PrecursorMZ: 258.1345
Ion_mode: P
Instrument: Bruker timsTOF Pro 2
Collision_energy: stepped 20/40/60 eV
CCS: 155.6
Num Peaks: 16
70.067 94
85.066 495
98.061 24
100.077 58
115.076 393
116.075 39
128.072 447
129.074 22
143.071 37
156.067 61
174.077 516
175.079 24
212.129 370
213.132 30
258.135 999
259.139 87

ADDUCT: [M+H]+
FORMULA: C12H19NO5
SMILES: O=C(O)C1CCCN1C(=O)COCC1CCCO1
